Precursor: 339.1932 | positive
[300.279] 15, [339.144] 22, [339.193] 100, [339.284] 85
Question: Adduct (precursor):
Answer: [M+Na]+
Question: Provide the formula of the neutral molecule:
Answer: C20H28O3
Question: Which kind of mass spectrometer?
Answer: Orbitrap ID-X
Question: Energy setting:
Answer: NCE 20
